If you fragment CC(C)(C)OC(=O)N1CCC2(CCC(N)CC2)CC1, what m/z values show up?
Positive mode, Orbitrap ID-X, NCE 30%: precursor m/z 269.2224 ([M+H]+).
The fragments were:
196.1330 : 100 "C11H18NO2+"
152.1432 : 32 "C10H18N+"
213.1597 : 17 "C11H21N2O2+"
57.0698 : 13 "C4H9+"
44.0495 : 4 "C2H6N+"
109.1010 : 3 "C8H13+"
88.0391 : 3 "C3H6NO2+"
70.0649 : 2 "C4H8N+"
135.1166 : 2 "C10H15+"
